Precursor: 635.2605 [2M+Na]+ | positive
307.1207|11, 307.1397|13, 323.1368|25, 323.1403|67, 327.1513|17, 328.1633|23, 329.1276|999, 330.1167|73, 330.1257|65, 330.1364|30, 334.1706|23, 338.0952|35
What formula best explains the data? C19H18N2O2. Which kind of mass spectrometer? Bruker timsTOF Pro 2. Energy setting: 20 eV. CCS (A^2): 252.0.
